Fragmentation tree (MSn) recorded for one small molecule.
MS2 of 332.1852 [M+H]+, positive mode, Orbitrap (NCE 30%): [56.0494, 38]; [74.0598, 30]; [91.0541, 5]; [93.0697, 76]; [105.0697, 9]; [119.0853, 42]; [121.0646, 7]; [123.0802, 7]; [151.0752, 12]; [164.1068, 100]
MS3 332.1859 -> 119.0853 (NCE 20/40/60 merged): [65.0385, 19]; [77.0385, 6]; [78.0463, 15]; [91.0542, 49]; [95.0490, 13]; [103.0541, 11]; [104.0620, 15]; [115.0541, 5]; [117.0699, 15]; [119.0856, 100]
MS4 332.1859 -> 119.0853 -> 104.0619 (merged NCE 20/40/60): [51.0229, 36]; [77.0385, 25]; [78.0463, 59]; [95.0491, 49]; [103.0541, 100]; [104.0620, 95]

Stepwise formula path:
C19H26NO4+ -(C10H15NO4)-> C9H11+ -(CH3)-> C8H8+
Elemental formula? C19H25NO4. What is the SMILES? CCc1ccccc1CC(=O)NC1CCOC2(C1)CC(C(=O)O)C2.
